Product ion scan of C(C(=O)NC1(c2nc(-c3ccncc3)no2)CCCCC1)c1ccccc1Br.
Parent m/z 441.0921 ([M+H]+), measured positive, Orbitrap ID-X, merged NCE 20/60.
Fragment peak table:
56.0493:0.02, 81.0696:0.04, 98.0961:0.56, 105.0444:0.44, 121.0394:0.25, 148.0504:0.41, 168.9648:0.06, 441.0917:1.00
